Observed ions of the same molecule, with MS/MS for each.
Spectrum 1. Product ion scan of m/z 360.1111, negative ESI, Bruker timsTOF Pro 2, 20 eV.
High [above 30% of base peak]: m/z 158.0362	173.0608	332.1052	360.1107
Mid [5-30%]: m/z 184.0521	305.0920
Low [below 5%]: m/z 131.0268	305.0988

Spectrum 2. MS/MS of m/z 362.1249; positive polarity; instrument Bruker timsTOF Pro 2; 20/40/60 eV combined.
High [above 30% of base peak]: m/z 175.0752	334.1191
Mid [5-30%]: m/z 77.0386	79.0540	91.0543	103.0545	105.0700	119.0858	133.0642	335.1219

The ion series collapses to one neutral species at 361.1184 from 360.1111 as [M-H]-, 361.1176 from 362.1249 as [M+H]+.
1. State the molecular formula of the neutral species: C19H15N5O3
2. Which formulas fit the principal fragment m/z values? from the [M-H]- precursor, 173.0608 C11H9O2-
3. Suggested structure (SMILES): c1c(C(=O)Nc2ccc(-n3ncnn3)cc2)oc2c(C)c(C)ccc2c1=O
